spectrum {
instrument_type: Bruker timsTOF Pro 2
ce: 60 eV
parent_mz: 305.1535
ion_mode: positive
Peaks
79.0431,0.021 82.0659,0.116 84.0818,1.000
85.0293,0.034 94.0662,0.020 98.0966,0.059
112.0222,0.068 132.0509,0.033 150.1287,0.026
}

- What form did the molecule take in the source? [M+H]+
- What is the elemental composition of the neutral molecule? C13H24N2O4S
- Substructures: amide, methoxy, sulfonamide, piperidine
- Structure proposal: CNC(=O)C1CCCCN1S(=O)(=O)C1(CCOC)CC1
